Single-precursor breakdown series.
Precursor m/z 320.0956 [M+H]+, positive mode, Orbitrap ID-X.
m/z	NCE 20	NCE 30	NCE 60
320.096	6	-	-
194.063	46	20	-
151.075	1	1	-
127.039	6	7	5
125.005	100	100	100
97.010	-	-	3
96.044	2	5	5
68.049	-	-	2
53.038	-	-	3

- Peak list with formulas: 194.063 C10H12NOS+, 125.005 C6H5OS+
- Which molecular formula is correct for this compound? C16H17NO4S
- In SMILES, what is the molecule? O=c1cc(OC2CCN(C(=O)c3ccc(C)s3)C2)cc(C)o1
